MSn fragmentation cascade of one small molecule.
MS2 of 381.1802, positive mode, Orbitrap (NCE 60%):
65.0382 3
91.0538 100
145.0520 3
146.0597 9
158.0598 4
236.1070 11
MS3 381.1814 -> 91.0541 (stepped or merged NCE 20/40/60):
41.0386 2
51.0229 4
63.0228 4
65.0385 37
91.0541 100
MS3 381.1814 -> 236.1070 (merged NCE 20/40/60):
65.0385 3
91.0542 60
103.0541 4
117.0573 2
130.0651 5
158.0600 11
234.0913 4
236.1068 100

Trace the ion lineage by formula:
C22H25N2O4+ -(C15H18N2O4)-> C7H7+
C22H25N2O4+ -(C6H11NO3)-> C16H14NO+
Adduct	[M+H]+
Formula	C22H24N2O4
Smiles	CC(C)C(NC(=O)Cn1ccc2ccc(OCc3ccccc3)cc21)C(=O)O
